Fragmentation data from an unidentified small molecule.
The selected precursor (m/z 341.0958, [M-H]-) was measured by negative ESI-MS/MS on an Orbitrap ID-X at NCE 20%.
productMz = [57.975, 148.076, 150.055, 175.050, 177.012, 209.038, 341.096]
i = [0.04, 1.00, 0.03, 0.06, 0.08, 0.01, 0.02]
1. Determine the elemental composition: C18H18N2O3S
2. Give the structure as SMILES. C(=O)(OC)c1ccccc1NC(=S)NC(=O)CCc1ccccc1
